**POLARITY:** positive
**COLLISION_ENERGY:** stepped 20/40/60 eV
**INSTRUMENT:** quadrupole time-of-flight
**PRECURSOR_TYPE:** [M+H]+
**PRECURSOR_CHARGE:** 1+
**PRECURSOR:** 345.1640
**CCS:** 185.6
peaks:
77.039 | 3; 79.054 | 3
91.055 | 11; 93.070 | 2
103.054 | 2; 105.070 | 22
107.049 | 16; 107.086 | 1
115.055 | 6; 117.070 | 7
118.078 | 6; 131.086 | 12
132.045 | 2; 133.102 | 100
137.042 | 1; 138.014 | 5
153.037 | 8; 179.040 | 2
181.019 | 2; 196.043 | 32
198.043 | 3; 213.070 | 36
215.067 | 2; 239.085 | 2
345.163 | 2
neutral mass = 344.1558
formula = C19H24N2O2S
diagnostic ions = 91.055 = benzyl/tropylium; 77.039 = phenyl
smiles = Cc1cccc(C(C)NC(=O)NCc2ccc(S(C)=O)cc2)c1C
